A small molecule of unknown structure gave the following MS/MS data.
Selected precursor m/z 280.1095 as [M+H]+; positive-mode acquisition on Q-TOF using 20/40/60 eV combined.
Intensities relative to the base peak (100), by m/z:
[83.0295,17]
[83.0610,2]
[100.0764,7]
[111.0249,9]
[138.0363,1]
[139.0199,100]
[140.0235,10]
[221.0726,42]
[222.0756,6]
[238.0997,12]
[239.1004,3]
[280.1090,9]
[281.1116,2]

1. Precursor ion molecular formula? C13H15FN3O3+
2. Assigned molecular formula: C13H14FN3O3
3. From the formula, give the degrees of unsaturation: 8
4. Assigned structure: CC(=O)NC(C)(C)c1noc(-c2ccc(O)cc2F)n1
